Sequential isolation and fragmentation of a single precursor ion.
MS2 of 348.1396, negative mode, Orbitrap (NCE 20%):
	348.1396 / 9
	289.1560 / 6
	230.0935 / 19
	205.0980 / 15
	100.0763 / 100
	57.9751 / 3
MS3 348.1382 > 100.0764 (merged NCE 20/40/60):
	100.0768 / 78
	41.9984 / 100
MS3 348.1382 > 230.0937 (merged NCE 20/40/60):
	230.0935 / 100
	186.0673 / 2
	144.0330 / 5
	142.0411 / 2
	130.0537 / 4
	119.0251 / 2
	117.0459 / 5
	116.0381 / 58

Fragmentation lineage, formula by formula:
C17H22N3O3S- -(C12H12N2O2S)-> C5H10NO-
1. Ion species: [M-H]-
2. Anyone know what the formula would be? C17H23N3O3S
3. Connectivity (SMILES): CC(C)(C)C(=O)NC(=S)Nc1ccc(C(=O)N2CCOCC2)cc1
